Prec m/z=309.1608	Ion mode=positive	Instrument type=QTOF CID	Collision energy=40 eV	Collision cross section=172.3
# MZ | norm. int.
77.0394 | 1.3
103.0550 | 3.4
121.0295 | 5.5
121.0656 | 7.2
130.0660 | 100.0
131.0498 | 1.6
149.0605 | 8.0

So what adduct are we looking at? [M+H]+. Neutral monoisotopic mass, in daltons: 308.1525. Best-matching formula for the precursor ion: C19H21N2O2+. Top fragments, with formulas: 149.0605 C9H9O2+; 130.0660 C9H8N+; 121.0656 C8H9O+; 121.0295 C7H5O2+; 103.0550 C8H7+. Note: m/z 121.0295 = C7H5O2+. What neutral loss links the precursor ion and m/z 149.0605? C10H12N2. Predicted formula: C19H20N2O2. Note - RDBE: 11. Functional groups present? amide; benzene ring; indole. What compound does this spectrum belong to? 2-ethoxy-N-[(1H-indol-4-yl)methyl]-N-methylbenzamide. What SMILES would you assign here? CCOc1ccccc1C(=O)N(C)Cc1cccc2[nH]ccc12.
